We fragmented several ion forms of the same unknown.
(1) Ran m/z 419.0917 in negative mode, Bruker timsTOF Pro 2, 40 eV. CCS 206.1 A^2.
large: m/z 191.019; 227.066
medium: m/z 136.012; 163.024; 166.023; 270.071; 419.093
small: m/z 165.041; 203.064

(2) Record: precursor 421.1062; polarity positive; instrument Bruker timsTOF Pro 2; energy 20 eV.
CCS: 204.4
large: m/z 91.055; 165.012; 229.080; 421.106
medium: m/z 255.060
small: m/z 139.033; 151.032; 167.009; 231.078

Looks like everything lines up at 420.0990 from 419.0917 as [M-H]-, 420.0989 from 421.1062 as [M+H]+ neutral.
- Which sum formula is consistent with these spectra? C18H15F3N6OS
- Which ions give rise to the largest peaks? from the [M+H]+ precursor, 165.012 C7H5N2OS+, 91.055 C7H7+
- Molecular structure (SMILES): Cc1nn(Cc2ccccc2)c2sc(C(=O)NCc3nc(C(F)(F)F)n[nH]3)cc12
